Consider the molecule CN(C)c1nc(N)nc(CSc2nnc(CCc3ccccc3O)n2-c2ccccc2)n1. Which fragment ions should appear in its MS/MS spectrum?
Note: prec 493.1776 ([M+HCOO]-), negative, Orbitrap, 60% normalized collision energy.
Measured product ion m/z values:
[219.046,12]
[202.043,10]
[189.035,81]
[188.027,8]
[144.994,4]
[126.012,10]
[117.045,41]
[113.004,100]
[111.997,4]
[83.991,5]
[57.975,48]
[44.998,9]
